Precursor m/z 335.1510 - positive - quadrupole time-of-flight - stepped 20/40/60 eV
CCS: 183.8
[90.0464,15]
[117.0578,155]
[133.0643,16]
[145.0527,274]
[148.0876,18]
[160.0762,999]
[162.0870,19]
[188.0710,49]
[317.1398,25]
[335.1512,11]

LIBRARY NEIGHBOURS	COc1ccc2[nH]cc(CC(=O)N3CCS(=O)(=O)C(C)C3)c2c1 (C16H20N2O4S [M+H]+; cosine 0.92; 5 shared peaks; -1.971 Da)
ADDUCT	[M+H]+
NEUTRAL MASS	334.1430
FORMULA	C19H18N4O2
FRAGMENTS	188.0710 C11H10NO2+, 160.0762 C10H10NO+, 117.0578 C8H7N+
SMILES	COc1ccc2[nH]cc(CC(=O)Nc3cc(C#N)ccc3NC)c2c1
